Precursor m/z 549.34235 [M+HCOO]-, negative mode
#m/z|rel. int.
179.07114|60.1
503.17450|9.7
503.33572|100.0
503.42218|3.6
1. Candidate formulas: C30H48O6 (-1.9 ppm), C26H44F4N4O (-1.9 ppm), C28H48ClF3N2 (-3.3 ppm); 34 CHNOPSFCl formulas within 5 ppm
2. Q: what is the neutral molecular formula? C30H48O6
3. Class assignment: Prenol lipids / Triterpenoids
4. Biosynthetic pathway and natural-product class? Terpenoids / Triterpenoids / Ursane and Taraxastane triterpenoids
5. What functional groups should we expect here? carboxylic acid, alcohol
6. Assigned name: Myrianthic acid
7. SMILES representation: CC1CCC2(C(=O)O)CCC3(C)C(=CCC4C5(C)CC(O)C(O)C(C)(CO)C5CCC43C)C2C1(C)O
8. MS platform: Orbitrap ID-X
9. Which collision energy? 20% (normalized)
